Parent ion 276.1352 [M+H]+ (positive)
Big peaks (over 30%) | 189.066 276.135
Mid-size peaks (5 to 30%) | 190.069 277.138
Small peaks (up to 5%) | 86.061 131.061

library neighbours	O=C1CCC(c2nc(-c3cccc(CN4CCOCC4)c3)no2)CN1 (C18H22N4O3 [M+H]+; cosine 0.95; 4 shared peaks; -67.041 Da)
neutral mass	275.1270
formula	C14H17N3O3
fragments	189.066 C10H9N2O2+; 86.061 C4H8NO+
rdbe	8
smiles	OCc1nc(-c2cccc(CN3CCOCC3)c2)no1
name	(3-{3-[(morpholin-4-yl)methyl]phenyl}-1,2,4-oxadiazol-5-yl)methanol
instrument	Bruker timsTOF Pro 2
collision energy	20 eV
ccs	170.9
